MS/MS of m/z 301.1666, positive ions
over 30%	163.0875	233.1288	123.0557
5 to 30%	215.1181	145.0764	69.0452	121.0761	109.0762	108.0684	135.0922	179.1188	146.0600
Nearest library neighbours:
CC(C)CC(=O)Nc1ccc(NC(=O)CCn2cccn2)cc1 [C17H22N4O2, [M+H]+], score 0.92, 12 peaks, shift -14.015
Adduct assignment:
[M+H]+
Candidate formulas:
C11H23F3N4S (-0.8 ppm), C16H20N4O2 (+2.3 ppm), C11H21ClN8 (+5.2 ppm), C15H24O6 (+6.8 ppm), C9H17FN10O (+7.5 ppm); 25 CHNOPSFCl formulas within 10 ppm
Formula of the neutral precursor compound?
C16H20N4O2
Proposed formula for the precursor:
C16H21N4O2+
Assigned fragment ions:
233.1288 C13H17N2O2+; 215.1181 C13H15N2O+; 163.0875 C9H11N2O+; 145.0764 C9H9N2+; 123.0557 C6H7N2O+; 121.0761 C7H9N2+; 109.0762 C6H9N2+; 69.0452 C3H5N2+
Any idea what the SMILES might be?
CC(C)C(=O)Nc1ccc(NC(=O)CCn2cccn2)cc1
Instrument:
Bruker timsTOF Pro 2
Collision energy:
40 eV
Collision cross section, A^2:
182.1
